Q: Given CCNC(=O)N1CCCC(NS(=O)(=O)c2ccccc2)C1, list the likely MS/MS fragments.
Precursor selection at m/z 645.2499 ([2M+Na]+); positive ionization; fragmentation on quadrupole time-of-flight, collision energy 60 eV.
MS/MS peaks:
HIGH (30-100%): 334.119
MID (5-30%): 136.041
Collision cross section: 240.3
